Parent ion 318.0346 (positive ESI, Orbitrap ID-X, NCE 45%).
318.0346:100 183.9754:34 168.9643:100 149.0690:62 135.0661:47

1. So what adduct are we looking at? [M+H]+
2. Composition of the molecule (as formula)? C13H12BrN5
3. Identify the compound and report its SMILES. Cc1nnc2ccc(NCc3ccc(Br)cc3)nn12
4. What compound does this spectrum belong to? N-[(4-bromophenyl)methyl]-3-methyl-[1,2,4]triazolo[4,3-b]pyridazin-6-amine
